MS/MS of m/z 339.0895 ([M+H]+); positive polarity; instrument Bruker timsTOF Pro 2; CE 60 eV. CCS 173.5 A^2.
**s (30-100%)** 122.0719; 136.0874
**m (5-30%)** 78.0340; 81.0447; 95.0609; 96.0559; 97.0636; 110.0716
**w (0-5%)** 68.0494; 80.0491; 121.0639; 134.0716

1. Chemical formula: C15H13F3N4S
2. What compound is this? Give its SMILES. Cc1nnc(CSc2ccc(C#N)c(C(F)(F)F)c2)n1C1CC1
3. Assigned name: 4-{[(4-cyclopropyl-5-methyl-4H-1,2,4-triazol-3-yl)methyl]sulfanyl}-2-(trifluoromethyl)benzonitrile
